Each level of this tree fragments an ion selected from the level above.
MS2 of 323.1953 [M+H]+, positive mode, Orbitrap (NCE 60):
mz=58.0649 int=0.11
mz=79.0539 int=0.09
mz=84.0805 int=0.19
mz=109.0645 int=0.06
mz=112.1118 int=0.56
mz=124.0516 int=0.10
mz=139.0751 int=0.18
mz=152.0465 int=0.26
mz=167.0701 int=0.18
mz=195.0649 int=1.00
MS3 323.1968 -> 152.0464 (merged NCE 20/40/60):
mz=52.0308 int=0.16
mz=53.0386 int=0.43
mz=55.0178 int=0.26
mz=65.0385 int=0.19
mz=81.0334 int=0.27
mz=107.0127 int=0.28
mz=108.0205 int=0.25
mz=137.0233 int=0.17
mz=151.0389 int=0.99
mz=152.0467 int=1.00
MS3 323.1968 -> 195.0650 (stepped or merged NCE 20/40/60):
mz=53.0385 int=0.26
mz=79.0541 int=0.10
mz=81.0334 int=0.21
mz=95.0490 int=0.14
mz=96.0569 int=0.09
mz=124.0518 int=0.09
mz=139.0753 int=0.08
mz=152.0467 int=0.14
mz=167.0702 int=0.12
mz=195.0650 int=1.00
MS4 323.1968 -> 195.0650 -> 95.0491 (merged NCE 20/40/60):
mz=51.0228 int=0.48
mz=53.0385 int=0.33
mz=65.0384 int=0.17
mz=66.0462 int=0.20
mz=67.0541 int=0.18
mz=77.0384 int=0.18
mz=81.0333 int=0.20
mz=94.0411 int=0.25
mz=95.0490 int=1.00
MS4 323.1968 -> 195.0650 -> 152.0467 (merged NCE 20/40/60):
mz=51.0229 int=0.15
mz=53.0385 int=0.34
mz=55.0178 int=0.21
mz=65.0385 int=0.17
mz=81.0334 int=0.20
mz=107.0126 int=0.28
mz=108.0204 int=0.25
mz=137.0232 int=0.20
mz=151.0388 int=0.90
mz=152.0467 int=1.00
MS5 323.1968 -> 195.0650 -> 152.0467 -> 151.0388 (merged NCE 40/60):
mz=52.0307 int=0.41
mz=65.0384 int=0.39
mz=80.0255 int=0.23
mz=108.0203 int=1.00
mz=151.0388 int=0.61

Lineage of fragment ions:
C17H27N2O4+ -(C9H19N2O)-> C8H8O3+
C17H27N2O4+ -(C7H16N2)-> C10H11O4+ -(C4H4O3)-> C6H7O+
C17H27N2O4+ -(C7H16N2)-> C10H11O4+ -(C2H3O)-> C8H8O3+ -(H)-> C8H7O3+
Formula	C17H26N2O4
Smiles	CCN1CCCC1CNC(=O)c1cc(OC)c(OC)c(OC)c1
